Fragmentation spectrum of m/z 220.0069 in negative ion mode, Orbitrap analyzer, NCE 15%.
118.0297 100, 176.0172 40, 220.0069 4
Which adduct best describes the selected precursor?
[M-H]-
Empirical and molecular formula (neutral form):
C10H7NO3S
Give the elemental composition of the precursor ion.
C10H6NO3S-
Can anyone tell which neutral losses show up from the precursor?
CO2 (carbon dioxide) to 176.0172
Write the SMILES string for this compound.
O=C(O)c1csc(-c2ccc(O)cc2)n1
